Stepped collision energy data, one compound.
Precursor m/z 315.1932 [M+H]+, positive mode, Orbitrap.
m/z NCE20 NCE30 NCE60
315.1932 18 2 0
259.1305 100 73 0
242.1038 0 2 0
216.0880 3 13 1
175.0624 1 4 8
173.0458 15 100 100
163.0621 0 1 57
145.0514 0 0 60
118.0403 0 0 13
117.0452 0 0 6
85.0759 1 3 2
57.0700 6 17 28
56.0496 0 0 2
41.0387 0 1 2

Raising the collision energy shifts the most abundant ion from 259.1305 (C12H15N6O+) to 173.0458 (C8H5N4O+).
Fragments: 259.1305 C12H15N6O+, 216.0880 C10H10N5O+, 173.0458 C8H5N4O+, 145.0514 C7H5N4+, 57.0700 C4H9+
Formula: C16H22N6O
Smiles: CC(C)(C)N1CCN(C(=O)c2ccc(-c3nc[nH]n3)nc2)CC1
Name: 1-tert-butyl-4-[6-(1H-1,2,4-triazol-3-yl)pyridine-3-carbonyl]piperazine
